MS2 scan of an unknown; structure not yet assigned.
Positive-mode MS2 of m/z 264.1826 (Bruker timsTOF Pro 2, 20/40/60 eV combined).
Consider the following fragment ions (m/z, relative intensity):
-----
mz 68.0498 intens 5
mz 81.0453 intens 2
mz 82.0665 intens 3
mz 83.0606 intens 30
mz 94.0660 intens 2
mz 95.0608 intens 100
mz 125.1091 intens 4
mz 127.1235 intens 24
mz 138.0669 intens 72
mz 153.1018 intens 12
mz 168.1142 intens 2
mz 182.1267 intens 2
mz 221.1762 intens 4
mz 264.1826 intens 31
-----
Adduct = [M+H]+
Formula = C13H21N5O
Smiles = CN1CC2CN(C(=O)NCc3cncn3C)CC2C1
